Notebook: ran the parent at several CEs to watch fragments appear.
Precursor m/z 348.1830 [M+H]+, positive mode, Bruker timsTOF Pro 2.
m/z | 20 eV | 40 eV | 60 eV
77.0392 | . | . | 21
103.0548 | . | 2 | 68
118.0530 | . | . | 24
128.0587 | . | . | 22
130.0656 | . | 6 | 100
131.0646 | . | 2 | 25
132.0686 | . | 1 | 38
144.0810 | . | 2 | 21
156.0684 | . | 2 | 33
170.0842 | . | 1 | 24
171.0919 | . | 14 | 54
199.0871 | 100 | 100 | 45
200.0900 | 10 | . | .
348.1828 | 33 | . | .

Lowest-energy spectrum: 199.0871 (C12H11N2O+) on top. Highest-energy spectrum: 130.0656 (C9H8N+) on top.
Q: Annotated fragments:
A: 199.0871 C12H11N2O+, 171.0919 C11H11N2+, 170.0842 C11H10N2+, 156.0684 C10H8N2+, 144.0810 C10H10N+, 132.0686 C8H8N2+, 130.0656 C9H8N+, 118.0530 C7H6N2+
Q: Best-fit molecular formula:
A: C20H21N5O
Q: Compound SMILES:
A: n1c(C)cc(C)n1-c1ccc(C(=O)N2CCC(c3cnccn3)C2)cc1
